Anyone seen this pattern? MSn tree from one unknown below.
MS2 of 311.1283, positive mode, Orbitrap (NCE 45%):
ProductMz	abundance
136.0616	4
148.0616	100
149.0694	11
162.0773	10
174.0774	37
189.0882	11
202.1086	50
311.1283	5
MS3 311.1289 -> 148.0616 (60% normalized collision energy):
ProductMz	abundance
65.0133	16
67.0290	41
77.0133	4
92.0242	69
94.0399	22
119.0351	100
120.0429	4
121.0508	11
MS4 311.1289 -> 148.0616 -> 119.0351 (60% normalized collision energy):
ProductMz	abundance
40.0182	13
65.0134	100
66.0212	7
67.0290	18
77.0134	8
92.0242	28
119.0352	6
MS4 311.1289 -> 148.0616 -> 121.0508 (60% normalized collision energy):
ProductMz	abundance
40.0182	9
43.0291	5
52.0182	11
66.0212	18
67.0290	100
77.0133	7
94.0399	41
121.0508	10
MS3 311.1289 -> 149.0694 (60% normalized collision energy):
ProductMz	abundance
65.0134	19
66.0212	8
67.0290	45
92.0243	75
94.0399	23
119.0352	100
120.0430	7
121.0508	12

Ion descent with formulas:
C12H19N6O2S+ -(C6H13NO2S)-> C6H6N5+ -(CH3N)-> C5H3N4+
C12H19N6O2S+ -(C6H13NO2S)-> C6H6N5+ -(CHN)-> C5H5N4+
C12H19N6O2S+ -(C6H12NO2S)-> C6H7N5+
{"adduct": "[M+H]+", "formula": "C12H18N6O2S", "smiles": "CCS(=O)(=O)NC1CCN(c2ncnc3nc[nH]c23)CC1"}
